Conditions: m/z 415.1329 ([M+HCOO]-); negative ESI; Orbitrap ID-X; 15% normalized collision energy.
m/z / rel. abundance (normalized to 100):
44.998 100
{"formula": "C20H22N2O3S", "precursor_ion": "C21H23N2O5S-", "groups": "sulfone, urea, benzene ring", "smiles": "Cc1ccc(N2C(=O)N(c3cccc(C)c3C)C3CS(=O)(=O)CC32)cc1"}
